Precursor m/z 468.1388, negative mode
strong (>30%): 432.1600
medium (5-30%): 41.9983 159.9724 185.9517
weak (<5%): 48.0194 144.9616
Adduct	[M+Cl]-
Formula	C23H29Cl2N3O
Fragments	432.1600 C23H28Cl2N3O-, 185.9517 C7H2Cl2NO-, 159.9724 C6H4Cl2N-, 144.9616 C6H3Cl2-, 41.9983 CNO-
Neutral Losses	ClH (hydrogen chloride) to 432.1600
Name	NAcM-OPT
Smiles	CCCCN1CCC(N(Cc2ccccc2)C(=O)Nc2ccc(Cl)c(Cl)c2)CC1
Instrument	Orbitrap ID-X, MSn scans merged into one pseudo-MS2
Collision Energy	NCE 15/20/40/60 merged
